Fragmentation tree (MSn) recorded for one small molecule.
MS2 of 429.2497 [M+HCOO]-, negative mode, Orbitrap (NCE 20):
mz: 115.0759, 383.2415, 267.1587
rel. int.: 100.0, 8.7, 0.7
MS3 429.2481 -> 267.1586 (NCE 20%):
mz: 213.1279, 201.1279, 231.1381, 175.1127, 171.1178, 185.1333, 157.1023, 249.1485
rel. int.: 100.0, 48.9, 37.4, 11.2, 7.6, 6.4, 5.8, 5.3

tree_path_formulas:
C22H37O8- -(C7H14O4)-> C15H23O4-
Question: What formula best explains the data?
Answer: C21H36O6
Question: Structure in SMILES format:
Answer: CCCCCC(=O)OC1C=C(CO)C(O)(CO)C2(C)C(O)CCC(C)(C)C12
Question: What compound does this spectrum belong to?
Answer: Nanangenine G
